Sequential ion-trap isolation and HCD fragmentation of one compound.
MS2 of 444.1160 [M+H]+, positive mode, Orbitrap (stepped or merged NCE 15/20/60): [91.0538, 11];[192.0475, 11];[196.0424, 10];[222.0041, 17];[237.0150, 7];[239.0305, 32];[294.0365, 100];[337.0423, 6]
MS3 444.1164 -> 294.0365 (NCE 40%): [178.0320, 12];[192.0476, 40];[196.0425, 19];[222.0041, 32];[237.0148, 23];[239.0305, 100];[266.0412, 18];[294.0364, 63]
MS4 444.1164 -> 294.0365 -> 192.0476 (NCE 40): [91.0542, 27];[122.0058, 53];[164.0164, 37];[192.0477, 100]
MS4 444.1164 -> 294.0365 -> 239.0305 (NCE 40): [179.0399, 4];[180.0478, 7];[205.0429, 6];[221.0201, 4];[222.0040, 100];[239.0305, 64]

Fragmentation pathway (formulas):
C20H22N5O3S2+ -(C8H10N2O)-> C12H12N3O2S2+ -(C2HNO)-> C10H11N2OS2+
FORMULA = C20H21N5O3S2
SMILES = Nn1c(SCC(=O)NC(=O)NCc2ccccc2)nc2sc3c(c2c1=O)CCCC3
